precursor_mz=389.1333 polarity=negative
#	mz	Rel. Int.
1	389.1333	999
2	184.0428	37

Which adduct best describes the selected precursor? [M-H]-
Formulas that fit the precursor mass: C23H22N2O2S (+1.0 ppm), C15H18N8O5 (+1.4 ppm), C20H23FN2O3S (-2.0 ppm), C17H25Cl2FN4O (+4.2 ppm); 69 CHNOPSFCl formulas within 5 ppm
What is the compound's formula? C20H23FN2O3S
Structure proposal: c1(S(=O)(=O)NCC2CC(=O)N(Cc3ccc(F)cc3)C2)ccc(C)cc1C
Instrument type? Orbitrap ID-X
CE: 20% (normalized)
